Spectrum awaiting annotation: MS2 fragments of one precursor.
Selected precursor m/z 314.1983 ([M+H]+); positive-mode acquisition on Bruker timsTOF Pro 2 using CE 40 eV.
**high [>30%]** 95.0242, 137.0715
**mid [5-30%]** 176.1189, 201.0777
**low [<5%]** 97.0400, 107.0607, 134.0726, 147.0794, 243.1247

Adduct [M+H]+ -> M = 314.1983 - 1.0073 = 313.1910 Da
Against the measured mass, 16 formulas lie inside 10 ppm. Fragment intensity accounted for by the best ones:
C14H24FN5O2 -1.2 ppm, 100%
C9H25ClFN9 +1.5 ppm, 98%
C17H23N5O +2.4 ppm, 100%
C15H28N3O2P -2.8 ppm, 100%
Rather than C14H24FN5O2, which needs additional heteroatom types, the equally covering C17H23N5O is selected (+2.4 ppm, RDBE 9).
Explaining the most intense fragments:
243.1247 C13H15N4O+, loss of pyrrolidine (C4H9N)
201.0777 C10H9N4O+, loss of C7H15N
176.1189 C10H14N3+, loss of C7H10N2O
137.0715 C7H9N2O+, loss of C10H15N3
134.0726 C7H8N3+, loss of C10H16N2O
95.0242 C4H3N2O+, loss of C13H21N3
Conclusion: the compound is CC(C)n1ccc(C(=O)N(C)c2cccnc2N2CCCC2)n1, formula C17H23N5O.
